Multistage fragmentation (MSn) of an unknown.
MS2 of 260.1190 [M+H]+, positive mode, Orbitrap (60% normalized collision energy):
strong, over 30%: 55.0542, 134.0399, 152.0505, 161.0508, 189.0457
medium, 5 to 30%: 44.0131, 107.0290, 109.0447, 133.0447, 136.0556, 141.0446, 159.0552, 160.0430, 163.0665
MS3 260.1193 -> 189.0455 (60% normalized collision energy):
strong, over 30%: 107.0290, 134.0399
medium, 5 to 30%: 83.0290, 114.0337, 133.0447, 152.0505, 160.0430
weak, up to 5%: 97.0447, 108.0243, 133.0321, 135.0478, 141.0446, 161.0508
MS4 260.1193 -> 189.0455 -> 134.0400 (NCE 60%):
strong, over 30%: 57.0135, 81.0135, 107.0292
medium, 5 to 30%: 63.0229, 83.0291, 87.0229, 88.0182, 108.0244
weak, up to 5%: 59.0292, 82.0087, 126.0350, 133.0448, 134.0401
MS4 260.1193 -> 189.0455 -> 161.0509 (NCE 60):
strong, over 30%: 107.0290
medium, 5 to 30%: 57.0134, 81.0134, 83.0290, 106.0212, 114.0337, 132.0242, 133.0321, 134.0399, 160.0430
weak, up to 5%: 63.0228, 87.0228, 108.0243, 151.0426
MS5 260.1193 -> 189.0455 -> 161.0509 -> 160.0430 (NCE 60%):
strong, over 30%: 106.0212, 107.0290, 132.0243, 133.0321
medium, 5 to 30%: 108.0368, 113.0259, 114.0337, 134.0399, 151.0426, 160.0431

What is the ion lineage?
C14H15FN3O+ -(C4H9N)-> C10H6FN2O+ -(C2HNO)-> C8H5FN+
C14H15FN3O+ -(C4H9N)-> C10H6FN2O+ -(CO)-> C9H6FN2+ -(H)-> C9H5FN2+
{"formula": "C14H14FN3O", "smiles": "c1cc(-c2ccn[nH]2)cc(C(=O)NCC2CC2)c1F"}
